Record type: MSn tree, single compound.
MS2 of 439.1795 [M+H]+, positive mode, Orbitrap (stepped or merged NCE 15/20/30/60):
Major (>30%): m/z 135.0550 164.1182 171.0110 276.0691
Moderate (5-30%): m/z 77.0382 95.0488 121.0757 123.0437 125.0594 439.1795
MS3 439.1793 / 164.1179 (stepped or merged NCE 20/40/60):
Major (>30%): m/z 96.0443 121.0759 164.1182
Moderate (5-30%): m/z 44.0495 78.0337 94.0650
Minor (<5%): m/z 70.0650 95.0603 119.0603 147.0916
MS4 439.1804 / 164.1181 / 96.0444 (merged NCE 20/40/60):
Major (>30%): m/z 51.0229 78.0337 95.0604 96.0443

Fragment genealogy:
C23H27N4O3S+, minus C14H13NO3S gives C9H14N3+
1. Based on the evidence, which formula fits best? C23H26N4O3S
2. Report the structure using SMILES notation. COc1ccc(S(=O)(=O)Nc2ccc(CN3CCN(c4ccccn4)CC3)cc2)cc1
